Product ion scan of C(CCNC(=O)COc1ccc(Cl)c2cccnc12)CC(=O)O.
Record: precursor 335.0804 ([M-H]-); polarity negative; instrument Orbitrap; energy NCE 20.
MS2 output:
> 30 %	178.007 [C9H5ClNO-] / 235.028 [C11H8ClN2O2-] / 335.080 [C16H16ClN2O4-]
5–30 %	98.061 [C5H8NO-] / 177.023 / 192.022 [C10H7ClNO-] / 267.089 / 277.075 [C14H14ClN2O2-]
≤ 5 %	99.045 [C5H7O2-] / 116.072 [C5H10NO2-]
